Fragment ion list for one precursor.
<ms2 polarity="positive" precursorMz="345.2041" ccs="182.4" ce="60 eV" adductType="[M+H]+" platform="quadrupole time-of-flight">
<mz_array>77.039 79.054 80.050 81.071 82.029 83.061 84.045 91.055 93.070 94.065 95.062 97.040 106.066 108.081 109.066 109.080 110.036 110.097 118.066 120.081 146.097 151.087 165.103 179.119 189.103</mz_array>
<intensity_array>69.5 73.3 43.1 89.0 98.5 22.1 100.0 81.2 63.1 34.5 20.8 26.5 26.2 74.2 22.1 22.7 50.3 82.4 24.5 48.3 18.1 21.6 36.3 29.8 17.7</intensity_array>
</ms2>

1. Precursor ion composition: C17H25N6O2+
2. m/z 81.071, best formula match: C6H9+
3. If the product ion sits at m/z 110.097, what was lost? C10H13N5O2
4. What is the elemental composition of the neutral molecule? C17H24N6O2
5. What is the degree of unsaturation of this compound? 9
6. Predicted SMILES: O=C(c1c(C)nnn1CC)N1CC2CCCC2(c2nnc(CC)o2)C1
